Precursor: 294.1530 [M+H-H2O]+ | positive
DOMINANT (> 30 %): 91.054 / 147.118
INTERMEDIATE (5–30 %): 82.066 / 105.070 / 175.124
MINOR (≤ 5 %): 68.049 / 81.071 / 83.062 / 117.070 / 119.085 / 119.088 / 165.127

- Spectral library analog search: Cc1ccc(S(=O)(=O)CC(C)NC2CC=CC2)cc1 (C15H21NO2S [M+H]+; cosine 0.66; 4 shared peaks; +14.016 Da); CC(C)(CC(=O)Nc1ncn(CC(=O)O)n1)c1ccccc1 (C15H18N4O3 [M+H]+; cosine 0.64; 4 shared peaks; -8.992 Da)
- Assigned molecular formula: C16H25NO3S
- Substructure-indicative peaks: 91.054 = benzyl/tropylium
- Resolved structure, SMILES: CC(C)CCc1ccc(S(=O)(=O)N2CCC(O)CC2)cc1
- MS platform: Bruker timsTOF Pro 2
- CE: 40 eV
- CCS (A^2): 172.6
